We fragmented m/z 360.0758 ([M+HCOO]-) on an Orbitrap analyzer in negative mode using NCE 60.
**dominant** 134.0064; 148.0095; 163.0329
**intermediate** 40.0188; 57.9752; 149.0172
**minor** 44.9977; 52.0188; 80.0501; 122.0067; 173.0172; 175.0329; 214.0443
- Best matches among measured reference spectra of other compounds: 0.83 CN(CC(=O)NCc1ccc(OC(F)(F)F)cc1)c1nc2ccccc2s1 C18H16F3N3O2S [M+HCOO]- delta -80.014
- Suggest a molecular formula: C14H13N5O2S
- Identify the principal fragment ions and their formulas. 163.0329 C8H7N2S-; 148.0095 C7H4N2S-; 134.0064 C7H4NS-
- Proposed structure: O=C(O)c1cn(C2CCN(c3nc4ccccc4s3)C2)nn1
